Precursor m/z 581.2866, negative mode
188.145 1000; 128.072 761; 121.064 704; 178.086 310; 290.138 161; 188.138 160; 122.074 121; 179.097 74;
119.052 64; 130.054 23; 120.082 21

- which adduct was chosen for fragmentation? [2M-H]-
- Mass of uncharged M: 291.1471
- Give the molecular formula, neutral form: C16H21NO4
- Total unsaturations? 7
- Assigned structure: Cc1ccc(OCC(=O)N2CCCC(C(=O)O)C2)cc1C
- Instrument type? Bruker timsTOF Pro 2
- Which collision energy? 60 eV
- CCS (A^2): 234.1
